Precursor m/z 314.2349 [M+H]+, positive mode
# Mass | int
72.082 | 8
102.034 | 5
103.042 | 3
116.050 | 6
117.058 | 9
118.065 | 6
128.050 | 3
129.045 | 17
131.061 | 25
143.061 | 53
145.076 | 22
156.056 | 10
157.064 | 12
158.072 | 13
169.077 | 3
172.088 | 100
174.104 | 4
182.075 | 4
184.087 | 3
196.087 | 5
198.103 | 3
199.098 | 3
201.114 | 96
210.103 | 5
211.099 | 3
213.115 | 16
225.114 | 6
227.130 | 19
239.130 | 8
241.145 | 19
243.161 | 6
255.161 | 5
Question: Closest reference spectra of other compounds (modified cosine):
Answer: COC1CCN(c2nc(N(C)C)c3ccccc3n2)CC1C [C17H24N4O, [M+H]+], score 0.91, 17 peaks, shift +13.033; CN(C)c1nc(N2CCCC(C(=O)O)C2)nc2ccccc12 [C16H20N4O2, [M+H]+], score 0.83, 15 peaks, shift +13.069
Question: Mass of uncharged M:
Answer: 313.2266
Question: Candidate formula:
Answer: C18H27N5
Question: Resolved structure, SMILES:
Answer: CCN(C)CC1CCN(c2nc(N(C)C)c3ccccc3n2)C1
Question: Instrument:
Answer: Bruker timsTOF Pro 2
Question: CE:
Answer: 60 eV
Question: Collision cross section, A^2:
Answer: 178.4
